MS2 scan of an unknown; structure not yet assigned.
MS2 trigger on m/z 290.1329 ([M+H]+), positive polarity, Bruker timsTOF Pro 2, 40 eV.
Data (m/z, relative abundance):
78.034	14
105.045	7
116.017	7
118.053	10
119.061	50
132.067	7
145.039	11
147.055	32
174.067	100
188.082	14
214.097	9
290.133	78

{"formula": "C15H19N3OS", "rdbe": "8", "groups": "amide; thioether; pyridine; imidazole", "smiles": "CC(C)C1CN(C(=O)c2cnc3ccccn23)CCS1"}
